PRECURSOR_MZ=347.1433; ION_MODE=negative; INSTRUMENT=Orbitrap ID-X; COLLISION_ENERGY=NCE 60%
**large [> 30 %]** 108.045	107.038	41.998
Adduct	[M-H]-
Formula	C18H24N2O3S
Fragments	108.045 C6H6NO-; 107.038 C6H5NO-; 41.998 CNO-
Diagnostic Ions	41.998 = cyanate
Smiles	OCCC(CCNC(=O)Nc1ccccc1OCC)c1cccs1
